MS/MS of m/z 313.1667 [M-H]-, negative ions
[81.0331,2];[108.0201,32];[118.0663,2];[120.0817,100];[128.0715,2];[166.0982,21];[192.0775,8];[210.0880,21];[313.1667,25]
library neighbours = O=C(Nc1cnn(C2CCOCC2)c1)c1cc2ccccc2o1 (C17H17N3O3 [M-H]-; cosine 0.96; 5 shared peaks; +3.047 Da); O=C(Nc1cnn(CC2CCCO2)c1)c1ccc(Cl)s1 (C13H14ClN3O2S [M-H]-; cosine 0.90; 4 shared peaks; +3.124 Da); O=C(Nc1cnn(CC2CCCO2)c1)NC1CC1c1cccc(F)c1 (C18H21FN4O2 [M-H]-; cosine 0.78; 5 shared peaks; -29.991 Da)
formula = C17H22N4O2
smiles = Cc1ccc(NC(=O)Nc2cnn(C3CCOCC3)c2)cc1C
instrument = Orbitrap ID-X
collision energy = NCE 15/20/60 merged
